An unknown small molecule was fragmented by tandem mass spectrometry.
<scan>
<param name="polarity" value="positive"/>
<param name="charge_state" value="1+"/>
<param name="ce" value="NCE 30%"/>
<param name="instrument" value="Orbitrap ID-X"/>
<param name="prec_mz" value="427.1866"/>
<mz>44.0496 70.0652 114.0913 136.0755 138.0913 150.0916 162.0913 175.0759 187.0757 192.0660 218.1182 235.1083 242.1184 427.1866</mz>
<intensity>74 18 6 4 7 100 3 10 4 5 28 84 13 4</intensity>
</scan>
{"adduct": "[M+H]+", "neutral_mass": "426.1791", "formula": "C23H26N2O6", "smiles": "COc1ccc(N2CC(CN3CCC(O)(c4ccc5c(c4)OCO5)CC3)OC2=O)cc1", "name": "Panamesine"}
